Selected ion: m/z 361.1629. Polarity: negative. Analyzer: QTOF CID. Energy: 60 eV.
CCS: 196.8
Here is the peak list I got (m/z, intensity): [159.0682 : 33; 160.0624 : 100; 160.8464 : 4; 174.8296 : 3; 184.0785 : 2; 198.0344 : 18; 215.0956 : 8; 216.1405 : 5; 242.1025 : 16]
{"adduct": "[M+HCOO]-", "candidate_formulas": "C15H20N6O2 (-0.2 ppm), C20H22F2O (+2.6 ppm), C12H21FN6O3 (-3.9 ppm), C9H22F2N6O4 (-7.5 ppm); 31 CHNOPSFCl formulas within 10 ppm", "formula": "C15H20N6O2", "smiles": "CNC(=O)CC1(O)CCCN(c2cncc(-n3cccn3)n2)C1"}
